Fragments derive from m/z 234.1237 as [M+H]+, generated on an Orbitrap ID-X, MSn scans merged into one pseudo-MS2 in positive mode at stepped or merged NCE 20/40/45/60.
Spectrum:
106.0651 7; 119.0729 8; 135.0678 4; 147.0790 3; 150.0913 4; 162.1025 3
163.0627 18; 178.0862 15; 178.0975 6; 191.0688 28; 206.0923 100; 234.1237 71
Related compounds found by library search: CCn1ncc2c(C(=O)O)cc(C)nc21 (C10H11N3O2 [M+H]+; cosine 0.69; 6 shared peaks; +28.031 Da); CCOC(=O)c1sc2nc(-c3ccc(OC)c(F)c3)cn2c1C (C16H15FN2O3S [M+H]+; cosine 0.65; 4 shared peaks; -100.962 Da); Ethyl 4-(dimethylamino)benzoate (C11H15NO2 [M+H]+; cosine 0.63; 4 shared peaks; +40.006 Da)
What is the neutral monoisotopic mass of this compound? 233.1164
Which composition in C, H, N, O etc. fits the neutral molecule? C12H15N3O2
What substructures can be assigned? carboxylic acid, pyridine, pyrazole
Please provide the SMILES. CCc1cc(C(=O)O)c2c(C)nn(CC)c2n1
